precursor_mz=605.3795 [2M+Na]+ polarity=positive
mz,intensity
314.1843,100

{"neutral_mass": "291.1947", "formula": "C16H25N3O2", "instrument": "Bruker timsTOF Pro 2", "collision_energy": "40 eV", "ccs": "250.8"}
